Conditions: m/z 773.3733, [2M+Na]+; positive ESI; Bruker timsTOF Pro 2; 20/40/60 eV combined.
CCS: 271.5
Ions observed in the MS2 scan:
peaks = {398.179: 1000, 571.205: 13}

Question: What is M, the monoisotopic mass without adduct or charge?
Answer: 375.1907
Question: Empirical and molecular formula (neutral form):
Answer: C18H25N5O4
Question: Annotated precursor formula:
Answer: C36H50N10NaO8+
Question: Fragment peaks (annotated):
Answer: 398.179 C18H25N5NaO4+
